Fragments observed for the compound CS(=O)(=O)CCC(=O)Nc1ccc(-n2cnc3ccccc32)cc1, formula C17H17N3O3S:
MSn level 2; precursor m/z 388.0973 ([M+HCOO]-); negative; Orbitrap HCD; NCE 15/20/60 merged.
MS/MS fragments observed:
masses = np.array([60.9749, 63.9619, 78.9854, 132.9959, 208.0873, 262.0979, 342.0916])
heights = np.array([21, 380, 582, 98, 48, 24, 1000])
